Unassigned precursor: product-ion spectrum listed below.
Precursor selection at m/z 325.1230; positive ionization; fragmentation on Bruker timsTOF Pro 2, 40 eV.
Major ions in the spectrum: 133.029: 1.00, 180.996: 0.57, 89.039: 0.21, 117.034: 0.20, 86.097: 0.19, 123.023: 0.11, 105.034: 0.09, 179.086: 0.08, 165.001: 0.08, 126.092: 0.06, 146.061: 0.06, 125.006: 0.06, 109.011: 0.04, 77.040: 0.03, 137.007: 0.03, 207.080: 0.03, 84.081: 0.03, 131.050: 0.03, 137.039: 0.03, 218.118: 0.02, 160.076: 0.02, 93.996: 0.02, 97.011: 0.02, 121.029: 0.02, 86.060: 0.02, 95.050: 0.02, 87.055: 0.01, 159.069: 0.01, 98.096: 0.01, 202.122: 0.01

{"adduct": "[M+H]+", "formula": "C15H20N2O4S", "smiles": "CNC(=O)C(CC(C)C)NS(=O)(=O)c1cc2ccccc2o1", "name": "2-(1-benzofuran-2-sulfonamido)-N,4-dimethylpentanamide"}
